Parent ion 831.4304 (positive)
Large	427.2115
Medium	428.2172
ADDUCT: [2M+Na]+
FORMULA: C24H28N4O2
FRAGMENTS: 427.2115 C24H28N4NaO2+
INSTRUMENT: Bruker timsTOF Pro 2
COLLISION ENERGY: 60 eV
CCS: 289.8
